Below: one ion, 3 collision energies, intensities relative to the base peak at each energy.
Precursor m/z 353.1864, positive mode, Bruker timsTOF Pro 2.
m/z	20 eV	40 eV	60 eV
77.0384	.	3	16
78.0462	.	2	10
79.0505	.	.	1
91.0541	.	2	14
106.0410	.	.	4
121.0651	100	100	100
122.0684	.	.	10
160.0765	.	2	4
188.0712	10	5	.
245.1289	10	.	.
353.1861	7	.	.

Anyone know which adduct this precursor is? [M+H]+. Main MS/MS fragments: 188.0712 C11H10NO2+; 121.0651 C8H9O+; 91.0541 C7H7+; 78.0462 C6H6+; 77.0384 C6H5+. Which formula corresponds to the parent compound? C21H24N2O3. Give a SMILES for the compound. CCN(Cc1ccc(OC)cc1)C(=O)c1cccc(N2CCCC2=O)c1.
